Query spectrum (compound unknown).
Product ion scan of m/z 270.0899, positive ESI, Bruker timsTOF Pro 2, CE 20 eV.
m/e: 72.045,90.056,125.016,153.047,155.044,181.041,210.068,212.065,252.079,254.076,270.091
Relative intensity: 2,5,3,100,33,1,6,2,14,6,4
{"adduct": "[M+H]+", "formula": "C13H16ClNO3", "smiles": "CC(C)(C(=O)NCCC(=O)O)c1cccc(Cl)c1"}
